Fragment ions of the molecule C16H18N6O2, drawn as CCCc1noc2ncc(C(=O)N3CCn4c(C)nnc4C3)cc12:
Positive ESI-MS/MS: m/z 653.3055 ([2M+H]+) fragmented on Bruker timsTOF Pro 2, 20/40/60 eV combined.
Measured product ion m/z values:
Mz 139.098 Int 4 / Mz 147.019 Int 4 / Mz 189.067 Int 9 / Mz 285.110 Int 13 / Mz 327.157 Int 100
